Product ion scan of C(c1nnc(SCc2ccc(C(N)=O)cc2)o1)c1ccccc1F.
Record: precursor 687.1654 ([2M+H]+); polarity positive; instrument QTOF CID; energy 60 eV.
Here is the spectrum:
73.047|3  106.066|29(C7H8N+)  118.043|2  134.061|100(C8H8NO+)  149.006|46(C8H5OS+)  151.001|2
